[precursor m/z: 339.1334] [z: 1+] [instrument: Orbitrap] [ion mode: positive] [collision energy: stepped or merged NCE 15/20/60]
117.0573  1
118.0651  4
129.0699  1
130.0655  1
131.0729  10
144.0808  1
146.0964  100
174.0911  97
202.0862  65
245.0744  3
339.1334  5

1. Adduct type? [M+H]+
2. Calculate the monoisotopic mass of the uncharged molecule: 338.1267
3. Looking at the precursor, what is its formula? C19H19N2O4+
4. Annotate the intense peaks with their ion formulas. 202.0862 C12H12NO2+, 174.0911 C11H12NO+, 146.0964 C10H12N+
5. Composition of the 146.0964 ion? C10H12N+
6. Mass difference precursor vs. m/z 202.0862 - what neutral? C7H7NO2
7. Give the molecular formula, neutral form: C19H18N2O4
8. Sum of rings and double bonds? 12
9. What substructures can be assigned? amide; lactam; benzene ring
10. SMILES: c1cc(NC(=O)CN2C(=O)C(C)(C)c3ccccc32)cc2c1OCO2
11. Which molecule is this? N-(2H-1,3-BENZODIOXOL-5-YL)-2-(3,3-DIMETHYL-2-OXO-2,3-DIHYDRO-1H-INDOL-1-YL)ACETAMIDE
